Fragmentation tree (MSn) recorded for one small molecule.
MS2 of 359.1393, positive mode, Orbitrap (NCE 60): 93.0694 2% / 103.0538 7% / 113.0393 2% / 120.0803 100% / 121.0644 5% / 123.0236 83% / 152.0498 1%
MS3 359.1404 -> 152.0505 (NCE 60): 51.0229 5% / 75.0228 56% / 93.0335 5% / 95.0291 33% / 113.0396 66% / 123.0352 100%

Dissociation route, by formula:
C19H20FN2O4+ -(C11H13NO3)-> C8H7FNO+
- Precursor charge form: [M+H]+
- what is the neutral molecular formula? C19H19FN2O4
- Structure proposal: COC(=O)C(Cc1ccccc1)NC(=O)CNC(=O)c1ccc(F)cc1
